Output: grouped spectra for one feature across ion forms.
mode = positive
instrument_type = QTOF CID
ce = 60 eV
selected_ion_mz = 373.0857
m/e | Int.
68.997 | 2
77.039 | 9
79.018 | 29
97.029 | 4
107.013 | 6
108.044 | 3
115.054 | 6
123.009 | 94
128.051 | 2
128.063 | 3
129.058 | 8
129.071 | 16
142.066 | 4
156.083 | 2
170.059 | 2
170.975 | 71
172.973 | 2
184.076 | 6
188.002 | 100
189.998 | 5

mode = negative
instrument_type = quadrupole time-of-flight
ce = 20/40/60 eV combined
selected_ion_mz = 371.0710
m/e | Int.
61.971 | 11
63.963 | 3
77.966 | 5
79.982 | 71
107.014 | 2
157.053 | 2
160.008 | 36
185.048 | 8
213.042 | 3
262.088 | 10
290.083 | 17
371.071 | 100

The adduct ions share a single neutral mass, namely 372.0784 from 373.0857 as [M+H]+; 372.0783 from 371.0710 as [M-H]-.
Formula: C18H16N2O5S
Fragments: from the [M+H]+ precursor, 188.002 C6H6NO4S+; 170.975 C6H3O4S+; 107.013 C6H3O2+; 79.018 C5H3O+; 77.039 C6H5+
Name: 5-methyl-N-(4-phenoxyphenyl)-4-sulfamoylfuran-2-carboxamide
Smiles: Cc1oc(C(=O)Nc2ccc(Oc3ccccc3)cc2)cc1S(N)(=O)=O
